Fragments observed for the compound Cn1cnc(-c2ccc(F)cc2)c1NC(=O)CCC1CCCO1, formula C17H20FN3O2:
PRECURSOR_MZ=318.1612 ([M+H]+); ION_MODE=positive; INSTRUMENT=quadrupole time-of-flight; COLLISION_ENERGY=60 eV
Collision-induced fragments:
m/e | I | ion
85.0287 | 0.17 | C4H5O2+
109.0450 | 0.35 | C7H6F+
122.0403 | 0.37 | 
124.0559 | 1.00 | 
134.0409 | 0.18 | 
136.0560 | 0.36 | 
150.0589 | 0.24 | 
151.0666 | 0.26 | 
165.0824 | 0.24 | 
177.0700 | 0.25 | 
190.0779 | 0.22 | C10H9FN3+
192.0934 | 0.37 | C10H11FN3+
Collision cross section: 172.6
